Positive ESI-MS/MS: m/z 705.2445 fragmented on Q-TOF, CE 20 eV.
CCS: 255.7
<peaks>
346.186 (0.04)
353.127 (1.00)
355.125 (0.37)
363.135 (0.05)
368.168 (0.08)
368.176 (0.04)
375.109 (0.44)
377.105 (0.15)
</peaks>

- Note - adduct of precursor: [2M+H]+
- MolecularFormula: C17H21ClN2O4
